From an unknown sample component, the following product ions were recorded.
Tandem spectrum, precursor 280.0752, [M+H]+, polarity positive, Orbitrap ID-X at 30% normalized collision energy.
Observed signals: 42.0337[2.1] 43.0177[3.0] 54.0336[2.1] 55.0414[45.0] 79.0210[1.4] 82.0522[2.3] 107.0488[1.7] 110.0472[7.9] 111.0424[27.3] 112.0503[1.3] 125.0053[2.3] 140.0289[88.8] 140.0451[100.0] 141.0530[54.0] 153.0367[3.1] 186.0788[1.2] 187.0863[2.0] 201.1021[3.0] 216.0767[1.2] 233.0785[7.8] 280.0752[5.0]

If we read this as [M+H]+, the neutral should be 280.0752 - 1.0073 = 279.0679 Da.
Formula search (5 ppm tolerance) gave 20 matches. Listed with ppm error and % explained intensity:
C12H13N3O3S +0.6 ppm, 100%
C9H14FN3O4S -3.5 ppm, 96%
C7H8F3N7O2 -4.4 ppm, 69%
Unlike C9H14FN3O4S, C12H13N3O3S can explain m/z 233.0785, namely as C11H11N3O3+.
The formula C12H13N3O3S best accounts for the observed fragments, at +0.6 ppm and RDBE 8.
Given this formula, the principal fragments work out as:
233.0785 C11H11N3O3+, loss of CH3S
153.0367 C8H9OS+, loss of C4H5N3O2
141.0530 C5H7N3O2+, loss of C7H7OS
140.0451 C5H6N3O2+, loss of C7H8OS
140.0289 C7H8OS+, loss of C5H6N3O2
111.0424 C4H5N3O+, loss of C8H9O2S
110.0472 C5H6N2O+, loss of C7H8NO2S
Substructure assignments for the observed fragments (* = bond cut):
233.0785 *c1ccc(OCc2ncc([N+](=O)[O-])n2C)cc1
153.0367 *COc1ccc(SC)cc1
141.0530 *Cc1ncc([N+](=O)[O-])n1C
140.0451 *Cc1ncc([N+](=O)[O-])n1C
What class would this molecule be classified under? Azoles / Imidazoles
The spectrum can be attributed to Fexinidazole, C12H13N3O3S, CSc1ccc(OCc2ncc([N+](=O)[O-])n2C)cc1.
